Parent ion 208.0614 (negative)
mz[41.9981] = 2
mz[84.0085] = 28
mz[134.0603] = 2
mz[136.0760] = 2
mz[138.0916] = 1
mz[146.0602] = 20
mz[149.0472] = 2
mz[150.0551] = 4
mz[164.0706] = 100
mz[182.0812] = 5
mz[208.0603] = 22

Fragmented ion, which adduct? [M-H]-
Which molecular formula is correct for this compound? C10H11NO4
Assign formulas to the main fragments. 164.0706 C9H10NO2-; 150.0551 C8H8NO2-; 146.0602 C9H8NO-; 84.0085 C3H2NO2-
Translate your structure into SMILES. O=C(O)CN1C(=O)C2CC=CCC2C1=O
Instrument: Orbitrap ID-X
Energy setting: NCE 20%
